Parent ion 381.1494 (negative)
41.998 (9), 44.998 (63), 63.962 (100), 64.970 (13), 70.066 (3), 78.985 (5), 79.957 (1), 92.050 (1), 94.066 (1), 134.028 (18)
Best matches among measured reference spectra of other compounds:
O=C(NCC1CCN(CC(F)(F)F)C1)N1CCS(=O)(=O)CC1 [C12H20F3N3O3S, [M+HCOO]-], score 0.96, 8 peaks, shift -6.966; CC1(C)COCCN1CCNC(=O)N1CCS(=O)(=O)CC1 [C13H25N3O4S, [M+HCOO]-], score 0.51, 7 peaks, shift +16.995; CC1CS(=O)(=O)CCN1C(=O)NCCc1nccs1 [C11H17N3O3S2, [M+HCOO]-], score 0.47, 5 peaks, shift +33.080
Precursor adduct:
[M+HCOO]-
Proposed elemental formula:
C17H24N2O3S
Calculated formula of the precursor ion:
C18H25N2O5S-
Are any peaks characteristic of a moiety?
41.998 = cyanate
How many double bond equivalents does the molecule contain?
7
Enter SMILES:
O=C(NC(c1ccccc1)C1CCCC1)N1CCS(=O)(=O)CC1
MS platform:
Orbitrap ID-X
CE:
NCE 60%
